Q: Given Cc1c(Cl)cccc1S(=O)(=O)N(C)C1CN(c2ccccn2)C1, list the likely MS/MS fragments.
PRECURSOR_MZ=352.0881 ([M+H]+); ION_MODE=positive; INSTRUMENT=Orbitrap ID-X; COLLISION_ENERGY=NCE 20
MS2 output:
#m/z (Th)  Relative (%)
107.0602  21.2
120.0680  5.2
133.0759  7.8
163.1103  9.3
352.0879  100.0
